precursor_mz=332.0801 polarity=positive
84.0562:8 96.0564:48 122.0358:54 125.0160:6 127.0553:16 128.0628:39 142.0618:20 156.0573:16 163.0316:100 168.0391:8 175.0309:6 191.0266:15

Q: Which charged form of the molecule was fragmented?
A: [M+H]+
Q: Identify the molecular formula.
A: C16H14ClN3O3
Q: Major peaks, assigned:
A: 163.0316 C10H8Cl+; 122.0358 C5H4N3O+; 96.0564 C4H6N3+
Q: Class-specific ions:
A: 125.0160 = chlorobenzyl
Q: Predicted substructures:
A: carboxylic acid; amide; benzene ring; pyrazole; aryl chloride
Q: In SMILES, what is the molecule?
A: O=C(O)Cn1ccc(NC(=O)C2C3Cc4cc(Cl)ccc4C32)n1
Q: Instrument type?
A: Bruker timsTOF Pro 2
Q: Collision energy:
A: 40 eV
Q: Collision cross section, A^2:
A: 241.5
